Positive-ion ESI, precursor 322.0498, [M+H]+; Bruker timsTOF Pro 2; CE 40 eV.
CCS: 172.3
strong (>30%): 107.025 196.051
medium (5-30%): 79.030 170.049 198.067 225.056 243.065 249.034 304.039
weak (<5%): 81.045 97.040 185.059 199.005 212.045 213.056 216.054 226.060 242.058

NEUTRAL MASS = 321.0419
FRAGMENTS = 304.039 C13H10N3O4S+, 196.051 C11H6N3O+, 107.025 C5H3N2O+
NEUTRAL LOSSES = H2O (water) to 304.039
FORMULA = C13H11N3O5S
GROUPS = carboxylic acid; amide; benzene ring; pyrimidine
SMILES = CS(=O)(=O)c1cc(NC(=O)c2cncnc2)cc(C(=O)O)c1
